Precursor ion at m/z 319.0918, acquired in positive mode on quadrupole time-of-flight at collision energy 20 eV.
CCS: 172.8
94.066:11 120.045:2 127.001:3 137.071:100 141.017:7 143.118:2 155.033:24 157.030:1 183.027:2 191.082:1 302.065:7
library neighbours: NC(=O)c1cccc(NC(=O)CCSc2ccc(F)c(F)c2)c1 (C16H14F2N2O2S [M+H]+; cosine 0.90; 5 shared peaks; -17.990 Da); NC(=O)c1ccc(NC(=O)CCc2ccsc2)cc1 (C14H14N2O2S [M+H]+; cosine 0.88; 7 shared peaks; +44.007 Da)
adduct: [M+H]+
formula: C16H15FN2O2S
neutral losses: H3N (ammonia) to 302.065
smiles: NC(=O)c1cccc(NC(=O)CCSc2ccc(F)cc2)c1
